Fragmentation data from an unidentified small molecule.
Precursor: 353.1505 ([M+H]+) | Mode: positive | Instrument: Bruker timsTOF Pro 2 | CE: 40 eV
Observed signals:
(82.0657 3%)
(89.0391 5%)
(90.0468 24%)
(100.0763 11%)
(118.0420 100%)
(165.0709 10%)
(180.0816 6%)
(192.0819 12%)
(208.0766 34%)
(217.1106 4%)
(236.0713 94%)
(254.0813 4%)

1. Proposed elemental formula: C20H20N2O4
2. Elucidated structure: N#Cc1ccccc1OCc1cccc(C(=O)N2CC(O)CC2CO)c1
